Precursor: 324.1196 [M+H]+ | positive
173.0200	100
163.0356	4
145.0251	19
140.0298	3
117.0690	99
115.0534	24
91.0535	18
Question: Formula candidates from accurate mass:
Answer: C13H23FNO3PS (+0.9 ppm), C10H13F4N7O (+1.7 ppm), C17H16F3NO2 (-3.1 ppm), C16H22NO2PS (+4.4 ppm); 27 CHNOPSFCl formulas within 5 ppm
Question: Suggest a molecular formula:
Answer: C17H16F3NO2
Question: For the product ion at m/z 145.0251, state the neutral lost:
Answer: C10H13NO2
Question: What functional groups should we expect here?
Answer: amide, alcohol, benzene ring, trifluoromethyl
Question: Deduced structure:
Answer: O=C(NCC(O)Cc1ccccc1)c1cccc(C(F)(F)F)c1
Question: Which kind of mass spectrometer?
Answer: Orbitrap ID-X
Question: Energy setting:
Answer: NCE 60%
